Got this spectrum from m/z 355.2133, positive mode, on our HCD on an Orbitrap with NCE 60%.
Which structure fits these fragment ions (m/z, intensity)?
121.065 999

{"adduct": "[M+H]+", "neutral_mass": "354.2056", "candidate_formulas": "C20H26N4O2 (+1.3 ppm), C15H27ClN8 (+3.7 ppm), C16H34O6S (-4.5 ppm); 19 CHNOPSFCl formulas within 5 ppm", "formula": "C20H26N4O2", "fragments": "121.065 C8H9O+", "groups": "amide; methoxy; tertiary amine; benzene ring; pyrrolidine; pyrazole", "smiles": "n1(Cc2ccc(OC)cc2)cc(C(=O)N2CCC(N3CCCC3)C2)cn1"}
